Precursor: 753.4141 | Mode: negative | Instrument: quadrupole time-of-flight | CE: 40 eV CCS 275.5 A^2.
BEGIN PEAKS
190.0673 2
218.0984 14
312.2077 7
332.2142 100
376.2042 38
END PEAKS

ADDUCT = [2M-H]-
FORMULA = C20H28FN3O3
PRECURSOR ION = C40H55F2N6O6-
FRAGMENTS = 376.2042 C20H27FN3O3-; 332.2142 C19H27FN3O-; 218.0984 C13H13FNO-
SMILES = CCN1CCN(c2ccc(F)cc2C(C)NC(=O)C2(C(=O)O)CCC2)CC1
